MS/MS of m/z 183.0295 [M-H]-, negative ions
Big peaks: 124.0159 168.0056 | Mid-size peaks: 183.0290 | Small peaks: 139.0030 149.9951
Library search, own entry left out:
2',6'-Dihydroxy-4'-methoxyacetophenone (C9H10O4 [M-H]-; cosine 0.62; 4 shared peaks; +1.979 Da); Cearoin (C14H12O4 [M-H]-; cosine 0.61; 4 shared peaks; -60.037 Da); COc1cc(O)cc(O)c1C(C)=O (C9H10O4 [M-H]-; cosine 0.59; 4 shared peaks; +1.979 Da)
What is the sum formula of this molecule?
C8H8O5
What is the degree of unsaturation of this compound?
5
Which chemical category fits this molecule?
Benzenoids / Benzene and substituted derivatives
Structure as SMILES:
COc1ccc(C(=O)O)c(O)c1O
What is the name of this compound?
2,3-Dihydroxy-4-methoxybenzoic acid
Which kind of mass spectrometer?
Orbitrap ID-X
CE:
NCE 30%
